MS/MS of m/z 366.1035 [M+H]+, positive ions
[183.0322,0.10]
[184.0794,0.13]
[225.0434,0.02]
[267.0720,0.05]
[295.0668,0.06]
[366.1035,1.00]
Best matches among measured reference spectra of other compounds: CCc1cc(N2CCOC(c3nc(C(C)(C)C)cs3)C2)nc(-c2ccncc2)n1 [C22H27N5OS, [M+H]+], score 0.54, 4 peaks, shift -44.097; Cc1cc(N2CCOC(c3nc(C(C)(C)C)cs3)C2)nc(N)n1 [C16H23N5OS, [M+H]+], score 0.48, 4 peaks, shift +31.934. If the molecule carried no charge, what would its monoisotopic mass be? 365.0965. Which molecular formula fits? C17H20ClN3O2S. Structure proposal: CC(C)(C)c1csc(C2CN(C(=O)c3ccncc3Cl)CCO2)n1. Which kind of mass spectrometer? Orbitrap ID-X. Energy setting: NCE 20.
